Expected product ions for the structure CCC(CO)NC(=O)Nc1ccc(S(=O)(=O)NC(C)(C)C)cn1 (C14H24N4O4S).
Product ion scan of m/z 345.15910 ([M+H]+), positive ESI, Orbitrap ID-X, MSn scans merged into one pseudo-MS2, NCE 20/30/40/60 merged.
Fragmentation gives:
55.05423 (8), 67.04168 (11), 78.03380 (14), 90.09119 (40), 93.04476 (10), 94.05258 (41), 174.03330 (100), 175.01732 (8), 200.01254 (41), 230.09604 (19), 256.07519 (14), 345.15937 (21)
